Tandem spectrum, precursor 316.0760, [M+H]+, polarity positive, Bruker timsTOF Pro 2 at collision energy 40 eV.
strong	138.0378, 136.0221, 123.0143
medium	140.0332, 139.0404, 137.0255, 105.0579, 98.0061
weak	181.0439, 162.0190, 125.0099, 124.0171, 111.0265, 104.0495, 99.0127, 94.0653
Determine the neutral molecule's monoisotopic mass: 315.0678. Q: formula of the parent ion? C15H14N3O3S+. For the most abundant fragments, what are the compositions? 138.0378 C7H8NS+; 136.0221 C7H6NS+; 123.0143 C6H5NS+. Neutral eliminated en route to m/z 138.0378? C8H6N2O3. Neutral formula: C15H13N3O3S. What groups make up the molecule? amide; furan; thiazole. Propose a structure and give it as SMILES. O=C(NC(c1nccs1)C1CC1)c1cc(-c2ccco2)on1.
